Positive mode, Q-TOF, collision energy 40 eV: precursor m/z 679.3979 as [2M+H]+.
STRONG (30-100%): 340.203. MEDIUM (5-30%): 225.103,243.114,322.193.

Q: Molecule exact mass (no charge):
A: 339.1947
Q: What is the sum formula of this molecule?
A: C20H25N3O2
Q: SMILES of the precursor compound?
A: Cc1ccccc1-n1nc(C(=O)NC2CCCCC2O)c2c1CCC2
